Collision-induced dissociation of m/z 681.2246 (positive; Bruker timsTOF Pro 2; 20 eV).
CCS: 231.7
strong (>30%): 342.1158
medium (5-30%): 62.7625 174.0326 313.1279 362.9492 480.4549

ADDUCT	[2M+H]+
NEUTRAL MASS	340.1091
FORMULA	C18H17ClN4O
